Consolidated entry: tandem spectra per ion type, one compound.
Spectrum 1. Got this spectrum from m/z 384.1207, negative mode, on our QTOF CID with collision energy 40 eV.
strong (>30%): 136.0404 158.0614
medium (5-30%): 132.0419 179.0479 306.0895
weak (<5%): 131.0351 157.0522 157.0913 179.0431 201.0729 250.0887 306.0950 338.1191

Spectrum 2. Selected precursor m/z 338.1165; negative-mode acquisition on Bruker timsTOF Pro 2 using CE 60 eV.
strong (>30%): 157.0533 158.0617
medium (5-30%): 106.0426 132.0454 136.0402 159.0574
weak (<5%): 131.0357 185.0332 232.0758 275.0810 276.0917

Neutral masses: 339.1225 from 384.1207 as [M+HCOO]-, 339.1238 from 338.1165 as [M-H]-.
1. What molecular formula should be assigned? C18H17N3O4
2. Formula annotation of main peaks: from the [M-H]- precursor, 159.0574 C9H7N2O-, 158.0617 C10H8NO-, 157.0533 C10H7NO-, 136.0402 C7H6NO2-, 132.0454 C8H6NO-
3. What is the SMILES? Cc1cc([N+](=O)[O-])ccc1C(=O)NC(C)c1ccc2c(c1)CC(=O)N2
